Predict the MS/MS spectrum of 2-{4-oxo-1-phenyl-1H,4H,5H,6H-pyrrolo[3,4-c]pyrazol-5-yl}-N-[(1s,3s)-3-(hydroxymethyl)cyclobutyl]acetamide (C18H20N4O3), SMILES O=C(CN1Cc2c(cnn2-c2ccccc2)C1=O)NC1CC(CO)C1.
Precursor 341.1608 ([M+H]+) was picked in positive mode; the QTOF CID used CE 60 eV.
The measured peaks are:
TALL, 30-100%	130.0657	157.0767 [C10H9N2+]	183.0563 [C11H7N2O+]	185.0717 [C11H9N2O+]
MEDIUM, 5-30%	103.0547	117.0579	128.0503 [C9H6N+]	155.0608 [C10H7N2+]	156.0691 [C10H8N2+]	212.0827 [C12H10N3O+]
SHORT, 0-5%	77.0388 [C6H5+]	101.0386	140.0497 [C10H6N+]	158.0608	171.0562 [C10H7N2O+]
